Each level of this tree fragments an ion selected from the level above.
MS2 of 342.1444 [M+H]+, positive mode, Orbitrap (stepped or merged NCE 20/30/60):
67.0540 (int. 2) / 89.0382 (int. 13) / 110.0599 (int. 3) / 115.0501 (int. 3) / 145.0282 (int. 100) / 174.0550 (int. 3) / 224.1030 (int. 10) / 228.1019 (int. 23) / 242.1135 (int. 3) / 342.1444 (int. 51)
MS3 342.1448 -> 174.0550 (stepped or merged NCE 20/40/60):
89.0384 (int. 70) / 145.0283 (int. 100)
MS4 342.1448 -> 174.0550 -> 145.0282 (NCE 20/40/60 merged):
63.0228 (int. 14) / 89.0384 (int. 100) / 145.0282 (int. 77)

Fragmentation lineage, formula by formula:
C18H20N3O4+ -(C8H12N2O2)-> C10H8NO2+ -(CH3N)-> C9H5O2+
Assigned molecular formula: C18H19N3O4. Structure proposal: CN1C(=O)CN(C2CCN(C(=O)c3cc4ccccc4o3)CC2)C1=O.
